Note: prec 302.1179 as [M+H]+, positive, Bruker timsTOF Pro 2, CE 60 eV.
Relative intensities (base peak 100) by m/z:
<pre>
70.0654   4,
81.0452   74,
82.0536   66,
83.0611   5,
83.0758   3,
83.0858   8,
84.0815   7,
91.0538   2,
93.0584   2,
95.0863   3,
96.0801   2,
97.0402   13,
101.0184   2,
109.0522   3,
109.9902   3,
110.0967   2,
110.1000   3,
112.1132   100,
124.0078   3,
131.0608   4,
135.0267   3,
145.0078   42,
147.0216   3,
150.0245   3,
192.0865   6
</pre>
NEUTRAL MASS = 301.1096
FORMULA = C12H19N3O4S
RDBE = 5
SMILES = Cc1[nH]ncc1S(=O)(=O)N1CCCCCCC1C(=O)O
